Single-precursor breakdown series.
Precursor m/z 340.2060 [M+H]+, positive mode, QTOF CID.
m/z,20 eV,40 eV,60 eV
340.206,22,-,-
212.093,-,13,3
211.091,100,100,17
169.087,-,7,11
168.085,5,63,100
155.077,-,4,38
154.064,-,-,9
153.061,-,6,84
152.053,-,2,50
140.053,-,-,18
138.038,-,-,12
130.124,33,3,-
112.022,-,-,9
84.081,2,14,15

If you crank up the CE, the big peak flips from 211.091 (C10H15N2OS+) to 168.085 (C9H14NS+).
Predicted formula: C17H29N3O2S. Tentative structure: CCOC1CCN(C(=O)NCCc2nc(C(C)(C)C)cs2)CC1. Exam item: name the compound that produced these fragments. N-[2-(4-tert-butyl-1,3-thiazol-2-yl)ethyl]-4-ethoxypiperidine-1-carboxamide.
